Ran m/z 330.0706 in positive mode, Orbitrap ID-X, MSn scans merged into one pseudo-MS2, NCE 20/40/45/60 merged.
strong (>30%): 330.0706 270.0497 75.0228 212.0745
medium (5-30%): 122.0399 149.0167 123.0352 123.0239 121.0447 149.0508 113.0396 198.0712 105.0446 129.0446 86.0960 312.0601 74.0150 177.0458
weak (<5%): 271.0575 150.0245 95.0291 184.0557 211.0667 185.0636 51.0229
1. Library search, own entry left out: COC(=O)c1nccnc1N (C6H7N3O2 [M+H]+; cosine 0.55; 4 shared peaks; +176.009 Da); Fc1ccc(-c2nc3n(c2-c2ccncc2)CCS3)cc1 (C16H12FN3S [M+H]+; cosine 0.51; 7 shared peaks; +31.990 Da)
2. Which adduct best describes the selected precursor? [M+H]+
3. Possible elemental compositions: C16H12FN3O2S (-0.3 ppm), C17H16NO2PS (-1.9 ppm), C12H21Cl2NO3S (+4.3 ppm), C18H13ClFNO2 (+4.4 ppm); 42 CHNOPSFCl formulas within 5 ppm
4. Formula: C16H12FN3O2S
5. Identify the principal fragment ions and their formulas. 312.0601 C16H11FN3OS+; 270.0497 C14H9FN3S+; 129.0446 C8H5N2+; 95.0291 C6H4F+; 75.0228 C6H3+
6. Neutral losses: H2O (water) to 312.0601; C2H4O2 (acetic acid) to 270.0497
7. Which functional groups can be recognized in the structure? carboxylic acid; thioether; benzene ring; aryl fluoride
8. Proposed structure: c1(-c2nnc(SCC(=O)O)n2-c2ccccc2)ccc(F)cc1
